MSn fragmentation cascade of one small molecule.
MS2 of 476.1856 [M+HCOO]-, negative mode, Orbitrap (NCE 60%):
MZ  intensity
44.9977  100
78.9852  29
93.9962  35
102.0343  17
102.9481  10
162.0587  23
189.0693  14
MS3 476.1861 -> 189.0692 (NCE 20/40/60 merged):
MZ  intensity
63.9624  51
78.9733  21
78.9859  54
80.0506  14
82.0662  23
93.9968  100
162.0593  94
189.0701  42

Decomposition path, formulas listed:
C23H30N3O6S- -(C16H17NO4)-> C7H13N2O2S-
Q: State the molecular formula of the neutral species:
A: C22H29N3O4S
Q: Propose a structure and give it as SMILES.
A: COC1(CNC(=O)NC(c2ccccc2)c2ccccc2)CCN(S(C)(=O)=O)CC1
